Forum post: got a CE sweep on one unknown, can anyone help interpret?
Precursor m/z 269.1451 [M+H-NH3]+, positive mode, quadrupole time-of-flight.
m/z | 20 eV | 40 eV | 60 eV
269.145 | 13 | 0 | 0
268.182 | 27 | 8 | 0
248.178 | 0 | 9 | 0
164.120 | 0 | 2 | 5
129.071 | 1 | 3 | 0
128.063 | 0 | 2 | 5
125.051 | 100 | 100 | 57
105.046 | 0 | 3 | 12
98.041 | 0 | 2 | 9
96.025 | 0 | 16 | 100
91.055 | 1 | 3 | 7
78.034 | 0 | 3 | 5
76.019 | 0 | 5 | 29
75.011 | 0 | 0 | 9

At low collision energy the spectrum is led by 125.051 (C6H6FN2+); at high energy, 96.025 (C5H3FN+) takes over.
1. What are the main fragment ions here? 125.051 C6H6FN2+; 105.046 C6H5N2+; 96.025 C5H3FN+; 76.019 C5H2N+
2. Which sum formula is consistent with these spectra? C17H20FN3
3. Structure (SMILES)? NCC1(c2ccccc2)CCN(c2ncccc2F)CC1
4. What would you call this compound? 1-[1-(3-fluoropyridin-2-yl)-4-phenylpiperidin-4-yl]methanamine
